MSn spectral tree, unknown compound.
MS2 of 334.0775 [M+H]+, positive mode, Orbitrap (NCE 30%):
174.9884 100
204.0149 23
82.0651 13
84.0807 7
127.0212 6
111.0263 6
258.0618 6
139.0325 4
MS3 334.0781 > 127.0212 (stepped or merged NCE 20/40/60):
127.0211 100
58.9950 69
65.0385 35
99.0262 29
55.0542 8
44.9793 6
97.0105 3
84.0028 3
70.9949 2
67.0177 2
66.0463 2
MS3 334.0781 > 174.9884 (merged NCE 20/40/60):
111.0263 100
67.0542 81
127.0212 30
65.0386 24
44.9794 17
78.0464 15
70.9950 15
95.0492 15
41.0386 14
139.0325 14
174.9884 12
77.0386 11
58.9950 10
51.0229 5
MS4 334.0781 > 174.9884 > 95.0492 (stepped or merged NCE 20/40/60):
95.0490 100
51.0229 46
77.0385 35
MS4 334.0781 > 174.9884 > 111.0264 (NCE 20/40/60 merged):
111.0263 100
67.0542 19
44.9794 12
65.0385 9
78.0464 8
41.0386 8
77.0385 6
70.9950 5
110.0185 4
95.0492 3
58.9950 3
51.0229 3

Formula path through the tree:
C13H20NO5S2+ -(C7H13NO3)-> C6H7O2S2+ -(OS2)-> C6H7O+
C13H20NO5S2+ -(C7H13NO3)-> C6H7O2S2+ -(O2S)-> C6H7S+
Question: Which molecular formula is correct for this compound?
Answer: C13H19NO5S2
Question: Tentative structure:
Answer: Cc1cc(S(=O)(=O)N2CCC(OCC(=O)O)CC2)c(C)s1
